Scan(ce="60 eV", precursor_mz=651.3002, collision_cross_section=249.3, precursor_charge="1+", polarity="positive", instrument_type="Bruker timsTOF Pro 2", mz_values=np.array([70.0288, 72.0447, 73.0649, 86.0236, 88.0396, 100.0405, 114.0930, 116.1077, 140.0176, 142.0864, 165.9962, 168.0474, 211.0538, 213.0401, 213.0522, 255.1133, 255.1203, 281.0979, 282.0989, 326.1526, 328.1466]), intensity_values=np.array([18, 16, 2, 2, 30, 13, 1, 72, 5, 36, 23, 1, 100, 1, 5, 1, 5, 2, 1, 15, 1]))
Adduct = [2M+H]+
Formula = C15H23N3O3S
Groups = amide, urea, morpholine, thiophene
Smiles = CCNC(=O)c1cc(NC(=O)N2CCOCC2CC)c(C)s1
